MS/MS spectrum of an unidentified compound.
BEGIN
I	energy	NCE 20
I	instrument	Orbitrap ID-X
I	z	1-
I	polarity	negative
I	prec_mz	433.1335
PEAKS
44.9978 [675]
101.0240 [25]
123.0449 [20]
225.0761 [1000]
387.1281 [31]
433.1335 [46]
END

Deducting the [M+HCOO]- adduct from the precursor gives 433.1335 - 44.9982 = 388.1353 Da.
We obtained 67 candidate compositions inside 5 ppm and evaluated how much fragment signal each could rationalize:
C14H16N10O4 -0.8 ppm, 98%
C16H25ClF4N2S -2.6 ppm, 100%
C17H23F2N2O4P -2.7 ppm, 100%
C17H24O10 -4.3 ppm, 100%
Candidate C17H24O10 preferred (-4.3 ppm, RDBE 6); candidates such as C16H25ClF4N2S achieve the same coverage only with more heteroatom kinds.
Observed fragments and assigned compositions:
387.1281 C17H23O10-, loss of formic acid from the adduct (CH2O2)
225.0761 C11H13O5-, loss of C7H12O7
44.9978 CHO2-, loss of C17H24O10
Here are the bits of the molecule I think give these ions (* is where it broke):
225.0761 *OC1OC=C(C(=O)OC)C2CC(=O)C(C)C12
NP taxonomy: Terpenoids; Monoterpenoids; Iridoids monoterpenoids
List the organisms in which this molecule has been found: Lonicera caerulea, Lonicera tatarica
The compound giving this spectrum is 7-Ketologanin, C17H24O10, SMILES COC(=O)C1=COC(OC2OC(CO)C(O)C(O)C2O)C2C(C)C(=O)CC12.
